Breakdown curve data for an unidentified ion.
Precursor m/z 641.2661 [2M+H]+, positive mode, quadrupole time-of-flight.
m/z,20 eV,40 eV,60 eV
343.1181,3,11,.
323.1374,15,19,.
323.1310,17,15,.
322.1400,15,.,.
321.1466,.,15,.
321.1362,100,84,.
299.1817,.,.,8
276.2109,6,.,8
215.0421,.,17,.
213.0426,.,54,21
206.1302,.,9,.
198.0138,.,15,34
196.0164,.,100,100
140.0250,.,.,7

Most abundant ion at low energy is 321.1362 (C17H22ClN2O2+); at high energy it is 196.0164 (C9H7ClNO2+).
Molecular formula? C17H21ClN2O2. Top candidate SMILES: CC(=O)Nc1ccc(Cl)c(C(=O)NCCC2=CCCCC2)c1.
